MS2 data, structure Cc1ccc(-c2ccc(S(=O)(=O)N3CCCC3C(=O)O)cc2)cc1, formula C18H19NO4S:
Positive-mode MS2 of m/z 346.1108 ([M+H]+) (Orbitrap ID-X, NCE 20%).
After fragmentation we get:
strong (>30%): 231.048 300.105
medium (5-30%): 70.065
weak (<5%): 195.092
